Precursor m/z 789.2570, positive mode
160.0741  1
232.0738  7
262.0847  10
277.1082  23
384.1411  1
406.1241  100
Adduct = [2M+Na]+
Formula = C22H19F2NO3
Instrument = Bruker timsTOF Pro 2
Collision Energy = stepped 20/40/60 eV
Ccs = 274.0
